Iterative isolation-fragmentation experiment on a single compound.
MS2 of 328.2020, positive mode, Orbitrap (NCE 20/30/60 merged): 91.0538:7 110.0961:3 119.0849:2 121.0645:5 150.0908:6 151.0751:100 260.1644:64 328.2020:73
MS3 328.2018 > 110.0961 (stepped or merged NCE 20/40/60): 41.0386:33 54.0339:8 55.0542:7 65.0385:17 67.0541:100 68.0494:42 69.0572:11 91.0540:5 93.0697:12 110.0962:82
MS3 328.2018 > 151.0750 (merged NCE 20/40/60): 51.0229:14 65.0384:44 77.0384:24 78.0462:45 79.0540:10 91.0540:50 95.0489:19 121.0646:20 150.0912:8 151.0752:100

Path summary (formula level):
C19H26N3O2+ -(C12H14N2O2)-> C7H12N+
C19H26N3O2+ -(C10H15N3)-> C9H11O2+
Q: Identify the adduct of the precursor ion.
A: [M+H]+
Q: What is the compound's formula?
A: C19H25N3O2
Q: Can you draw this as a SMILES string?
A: c1ccnn1C1CC2CCC(C1)N2Cc1cc(OC)cc(OC)c1
